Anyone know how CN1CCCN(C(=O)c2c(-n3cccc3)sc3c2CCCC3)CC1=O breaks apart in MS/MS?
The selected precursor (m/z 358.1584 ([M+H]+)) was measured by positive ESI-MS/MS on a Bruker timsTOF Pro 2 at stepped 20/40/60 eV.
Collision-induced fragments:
[129.1028,5] "C6H13N2O+"; [135.0268,2] "C8H7S+"; [154.0657,3]; [167.0740,2]; [168.0815,8]; [169.0889,5]; [174.0382,3] "C10H8NS+"; [187.0460,3] "C11H9NS+"; [202.0694,15] "C12H12NS+"; [203.0646,3] "C11H11N2S+"; [230.0643,100] "C13H12NOS+"
Collision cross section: 179.2
